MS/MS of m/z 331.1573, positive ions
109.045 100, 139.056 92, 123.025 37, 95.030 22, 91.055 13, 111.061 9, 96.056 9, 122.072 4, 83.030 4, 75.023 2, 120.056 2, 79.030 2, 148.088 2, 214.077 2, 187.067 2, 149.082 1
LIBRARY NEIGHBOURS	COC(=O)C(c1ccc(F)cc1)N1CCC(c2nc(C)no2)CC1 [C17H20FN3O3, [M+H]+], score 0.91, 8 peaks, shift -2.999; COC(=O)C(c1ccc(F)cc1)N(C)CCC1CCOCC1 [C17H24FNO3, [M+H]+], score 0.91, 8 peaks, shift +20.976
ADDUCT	[M+H]+
NEUTRAL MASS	330.1492
CANDIDATE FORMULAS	C16H26O5S (-0.2 ppm), C17H19FN4O2 (+2.5 ppm), C13H25ClF2N2O3 (-6.5 ppm), C14H23FN4O2S (-7.7 ppm); 52 CHNOPSFCl formulas within 10 ppm
FORMULA	C17H19FN4O2
FRAGMENTS	139.056 C8H8FO+; 123.025 C7H4FO+; 111.061 C7H8F+; 109.045 C7H6F+; 96.056 C4H6N3+; 95.030 C6H4F+; 91.055 C7H7+
RDBE	10
GROUPS	ester, methoxy, tertiary amine, benzene ring, piperazine, aryl fluoride
SMILES	COC(=O)C(c1ccc(F)cc1)N1CCN(c2cnccn2)CC1
NAME	methyl 2-(4-fluorophenyl)-2-[4-(pyrazin-2-yl)piperazin-1-yl]acetate
INSTRUMENT	Bruker timsTOF Pro 2
COLLISION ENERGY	60 eV
CCS	178.1
